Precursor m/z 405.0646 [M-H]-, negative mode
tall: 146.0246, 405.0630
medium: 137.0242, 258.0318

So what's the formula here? C22H15ClN2O4. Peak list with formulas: 258.0318 C14H9ClNO2-, 146.0246 C8H4NO2-. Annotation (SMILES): O=C1c2ccccc2C(=O)N1Cc1cc(Cl)ccc1NC(=O)c1ccccc1O. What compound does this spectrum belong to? CPPHA. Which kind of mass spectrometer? Orbitrap ID-X. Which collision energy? NCE 20%.
